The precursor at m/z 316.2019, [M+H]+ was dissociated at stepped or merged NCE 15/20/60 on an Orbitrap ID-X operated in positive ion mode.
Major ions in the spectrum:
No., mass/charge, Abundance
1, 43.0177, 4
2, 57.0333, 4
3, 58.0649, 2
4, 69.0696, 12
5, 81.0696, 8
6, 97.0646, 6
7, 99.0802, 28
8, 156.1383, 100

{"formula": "C18H25N3O2", "smiles": "Cc1cccc(-c2nnc(C(C)N(C)CC3CCOCC3)o2)c1"}
